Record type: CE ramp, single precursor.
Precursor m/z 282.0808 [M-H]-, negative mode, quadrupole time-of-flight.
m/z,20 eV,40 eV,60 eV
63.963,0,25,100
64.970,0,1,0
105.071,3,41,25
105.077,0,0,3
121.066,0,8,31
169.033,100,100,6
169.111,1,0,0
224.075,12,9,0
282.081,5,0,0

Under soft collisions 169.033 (C8H9O2S-) leads; under hard collisions 63.963 (O2S-) leads.
FRAGMENTS: 224.075 C11H14NO2S-, 169.033 C8H9O2S-, 105.071 C8H9-, 63.963 O2S-
FORMULA: C13H17NO4S
SMILES: C=CCN(CC(=O)O)S(=O)(=O)c1ccc(C)c(C)c1
